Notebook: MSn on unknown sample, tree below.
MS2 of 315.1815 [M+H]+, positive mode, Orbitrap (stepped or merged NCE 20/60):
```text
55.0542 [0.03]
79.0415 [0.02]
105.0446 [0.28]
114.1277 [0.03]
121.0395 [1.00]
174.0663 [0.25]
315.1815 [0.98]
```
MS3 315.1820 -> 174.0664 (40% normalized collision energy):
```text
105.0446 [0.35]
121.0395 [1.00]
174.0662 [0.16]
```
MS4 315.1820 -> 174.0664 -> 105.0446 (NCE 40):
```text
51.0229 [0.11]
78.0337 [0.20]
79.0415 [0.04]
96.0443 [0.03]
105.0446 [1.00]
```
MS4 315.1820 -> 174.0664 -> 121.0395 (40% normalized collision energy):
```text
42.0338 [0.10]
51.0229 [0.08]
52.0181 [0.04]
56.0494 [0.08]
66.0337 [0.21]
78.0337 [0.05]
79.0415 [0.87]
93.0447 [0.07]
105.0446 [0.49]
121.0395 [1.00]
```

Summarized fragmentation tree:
C17H23N4O2+ -(C8H15NO)-> C9H8N3O+ -(C3H3N)-> C6H5N2O+
1. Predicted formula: C17H22N4O2
2. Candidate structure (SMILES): C1CN(C(=O)CCc2nc(-c3ccncc3)no2)CCC1(C)C
